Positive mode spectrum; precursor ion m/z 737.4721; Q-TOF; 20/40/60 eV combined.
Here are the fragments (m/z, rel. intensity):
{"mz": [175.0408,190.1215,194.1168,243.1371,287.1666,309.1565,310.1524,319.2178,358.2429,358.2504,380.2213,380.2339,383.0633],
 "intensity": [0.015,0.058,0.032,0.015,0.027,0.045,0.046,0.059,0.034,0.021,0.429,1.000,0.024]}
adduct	[2M+Na]+
formula	C21H31N3O2
fragments	310.1524 C16H21N3NaO2+; 190.1215 C12H16NO+
groups	amide; methoxy; tertiary amine; benzene ring; pyrrolidine
smiles	C(NC(=O)C1CCCN1C1CC1)C(c1ccc(OC)cc1)N1CCCC1
name	1-cyclopropyl-N-[2-(4-methoxyphenyl)-2-(pyrrolidin-1-yl)ethyl]pyrrolidine-2-carboxamide
